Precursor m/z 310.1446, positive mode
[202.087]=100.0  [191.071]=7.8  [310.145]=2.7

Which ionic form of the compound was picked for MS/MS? [M+H]+
Formulas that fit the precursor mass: C10H21FN5O3P (+2.3 ppm), C19H19NO3 (+2.7 ppm), C9H20FN7O2S (-3.2 ppm); 17 CHNOPSFCl formulas within 5 ppm
Write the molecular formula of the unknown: C19H19NO3
Name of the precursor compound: 4-methylphenyl 4-(2,3-dihydro-1H-indol-1-yl)-4-oxobutanoate
Identify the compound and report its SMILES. Cc1ccc(OC(=O)CCC(=O)N2CCc3ccccc32)cc1
Instrument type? Orbitrap ID-X
CE: NCE 15
